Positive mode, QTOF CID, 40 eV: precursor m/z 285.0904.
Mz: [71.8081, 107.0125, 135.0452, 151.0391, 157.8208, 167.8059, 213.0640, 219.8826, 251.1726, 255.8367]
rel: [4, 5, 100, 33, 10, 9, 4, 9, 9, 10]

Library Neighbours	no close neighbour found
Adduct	[M+H]+
Formula	C12H16N2O4S
Smiles	NC1CCN(S(=O)(=O)c2ccc3c(c2)OCCO3)C1
